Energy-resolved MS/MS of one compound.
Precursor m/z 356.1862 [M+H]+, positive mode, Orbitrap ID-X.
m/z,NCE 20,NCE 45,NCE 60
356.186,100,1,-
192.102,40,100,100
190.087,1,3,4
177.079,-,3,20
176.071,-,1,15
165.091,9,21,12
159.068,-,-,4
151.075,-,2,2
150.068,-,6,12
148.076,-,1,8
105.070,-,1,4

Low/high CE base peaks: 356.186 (C21H26NO4+) / 192.102 (C11H14NO2+).
Fragments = 192.102 C11H14NO2+, 177.079 C10H11NO2+, 176.071 C10H10NO2+, 165.091 C10H13O2+, 150.068 C9H10O2+
Formula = C21H25NO4
Name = Rotundine
Smiles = COc1cc2c(cc1OC)C1Cc3ccc(OC)c(OC)c3CN1CC2
